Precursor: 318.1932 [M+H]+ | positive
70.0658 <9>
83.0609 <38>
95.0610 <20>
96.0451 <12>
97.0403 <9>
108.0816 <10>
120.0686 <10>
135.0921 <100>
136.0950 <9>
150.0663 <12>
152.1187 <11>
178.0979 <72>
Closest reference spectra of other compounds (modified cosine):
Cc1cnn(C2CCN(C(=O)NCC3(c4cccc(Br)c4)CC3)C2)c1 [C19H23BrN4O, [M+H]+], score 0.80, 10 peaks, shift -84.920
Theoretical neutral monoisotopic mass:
317.1852
Provide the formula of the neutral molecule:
C16H23N5O2
Q: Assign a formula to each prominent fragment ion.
178.0979 C9H12N3O+, 152.1187 C8H14N3+, 150.0663 C7H8N3O+, 135.0921 C8H11N2+, 108.0816 C7H10N+, 96.0451 C5H6NO+, 95.0610 C5H7N2+, 83.0609 C4H7N2+
Which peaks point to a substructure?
70.0658 = pyrrolinium (proline/pyrrolidine immonium)
Propose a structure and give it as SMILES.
C1C(n2cc(C)cn2)CCN1C(=O)Nc1c(C)noc1C(C)C
Which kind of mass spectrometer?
Bruker timsTOF Pro 2
CE:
40 eV
CCS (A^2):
179.0
